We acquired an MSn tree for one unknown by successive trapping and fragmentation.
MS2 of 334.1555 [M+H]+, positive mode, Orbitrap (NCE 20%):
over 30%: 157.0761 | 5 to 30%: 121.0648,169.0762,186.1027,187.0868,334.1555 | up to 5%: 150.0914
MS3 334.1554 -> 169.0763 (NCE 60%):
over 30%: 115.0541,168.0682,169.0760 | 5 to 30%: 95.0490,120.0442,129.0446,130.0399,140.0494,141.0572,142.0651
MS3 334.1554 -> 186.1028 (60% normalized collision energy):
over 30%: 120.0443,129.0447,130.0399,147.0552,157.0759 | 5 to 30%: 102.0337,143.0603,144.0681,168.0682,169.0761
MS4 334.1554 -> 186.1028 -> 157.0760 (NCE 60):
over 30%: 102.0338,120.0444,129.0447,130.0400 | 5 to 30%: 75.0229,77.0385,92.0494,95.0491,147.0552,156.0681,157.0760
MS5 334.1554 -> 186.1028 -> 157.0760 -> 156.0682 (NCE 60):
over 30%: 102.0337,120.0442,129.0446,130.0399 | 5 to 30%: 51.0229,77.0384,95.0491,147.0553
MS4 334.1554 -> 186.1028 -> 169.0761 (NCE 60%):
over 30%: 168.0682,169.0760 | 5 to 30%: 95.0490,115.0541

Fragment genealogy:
C20H20N3O2+ -(C9H11NO2)-> C11H9N2+
C20H20N3O2+ -(C9H8O2)-> C11H12N3+ -(CH3N)-> C10H9N2+ -(H)-> C10H8N2+
C20H20N3O2+ -(C9H8O2)-> C11H12N3+ -(H3N)-> C11H9N2+
{"formula": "C20H19N3O2", "smiles": "COc1ccc(CC(=O)N2CC(c3cnc4ccccc4n3)C2)cc1"}
